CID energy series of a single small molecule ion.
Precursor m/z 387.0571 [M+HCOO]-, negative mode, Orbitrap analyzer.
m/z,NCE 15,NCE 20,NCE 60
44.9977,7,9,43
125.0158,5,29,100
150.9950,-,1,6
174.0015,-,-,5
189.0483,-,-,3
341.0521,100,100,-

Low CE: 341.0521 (C18H14ClN2OS-) most intense. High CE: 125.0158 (C7H6Cl-) most intense.
1. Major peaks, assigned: 341.0521 C18H14ClN2OS-; 125.0158 C7H6Cl-
2. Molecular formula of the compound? C18H15ClN2OS
3. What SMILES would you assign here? Cc1nc(-c2cccc(NC(=O)Cc3ccc(Cl)cc3)c2)cs1
4. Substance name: 2-(4-chlorophenyl)-N-[3-(2-methyl-1,3-thiazol-4-yl)phenyl]acetamide
